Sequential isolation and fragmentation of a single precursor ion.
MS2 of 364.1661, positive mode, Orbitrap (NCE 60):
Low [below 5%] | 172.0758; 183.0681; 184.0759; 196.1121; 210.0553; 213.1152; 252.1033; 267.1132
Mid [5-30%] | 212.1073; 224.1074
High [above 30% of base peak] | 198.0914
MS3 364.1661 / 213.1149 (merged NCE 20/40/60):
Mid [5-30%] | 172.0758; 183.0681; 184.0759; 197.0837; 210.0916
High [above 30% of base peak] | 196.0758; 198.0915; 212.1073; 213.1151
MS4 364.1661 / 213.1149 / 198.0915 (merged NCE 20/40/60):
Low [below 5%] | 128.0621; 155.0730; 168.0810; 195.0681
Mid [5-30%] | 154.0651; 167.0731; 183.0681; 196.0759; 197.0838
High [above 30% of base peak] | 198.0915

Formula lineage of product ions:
C21H22N3O3+, minus C7H7N2O2 gives C14H15NO+, minus CH3 gives C13H12NO+
{"adduct": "[M+H]+", "formula": "C21H21N3O3", "np_class": "Alkaloids; Anthranilic acid alkaloids; Benzodiazepine alkaloids", "smiles": "CC1(C)C=CN2C(=O)C3=CCCN3C(=O)C2CC12Nc1ccccc1C2=O", "name": "Austamide", "reported_from": "Aspergillus ustus"}
